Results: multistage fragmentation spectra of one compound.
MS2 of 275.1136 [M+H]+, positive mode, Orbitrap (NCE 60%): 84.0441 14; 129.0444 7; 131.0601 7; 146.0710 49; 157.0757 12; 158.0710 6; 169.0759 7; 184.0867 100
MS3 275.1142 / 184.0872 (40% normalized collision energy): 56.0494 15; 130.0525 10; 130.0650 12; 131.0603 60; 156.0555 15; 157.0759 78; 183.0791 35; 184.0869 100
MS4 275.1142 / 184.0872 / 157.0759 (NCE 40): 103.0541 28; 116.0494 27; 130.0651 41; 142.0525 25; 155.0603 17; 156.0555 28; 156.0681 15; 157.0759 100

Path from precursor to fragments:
C13H15N4O3+, minus C2H5NO3 gives C11H10N3+, minus CHN gives C10H9N2+
{"formula": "C13H14N4O3", "smiles": "NC(=O)CCC(Nc1ncnc2ccccc12)C(=O)O"}
